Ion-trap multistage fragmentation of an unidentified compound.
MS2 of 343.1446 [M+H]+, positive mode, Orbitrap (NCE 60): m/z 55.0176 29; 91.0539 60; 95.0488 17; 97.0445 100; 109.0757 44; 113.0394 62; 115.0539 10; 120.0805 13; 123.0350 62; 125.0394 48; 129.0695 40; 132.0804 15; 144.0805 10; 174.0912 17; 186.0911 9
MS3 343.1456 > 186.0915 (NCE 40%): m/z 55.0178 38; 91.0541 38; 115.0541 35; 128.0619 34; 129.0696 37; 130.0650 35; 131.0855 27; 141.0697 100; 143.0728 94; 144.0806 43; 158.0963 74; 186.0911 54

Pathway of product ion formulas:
C19H20FN2O3+ -(C7H8FNO2)-> C12H12NO+
Question: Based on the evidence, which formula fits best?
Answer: C19H19FN2O3
Question: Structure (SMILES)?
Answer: O=C(COc1ccc(F)cc1)NC1CCC(=O)NC1c1ccccc1
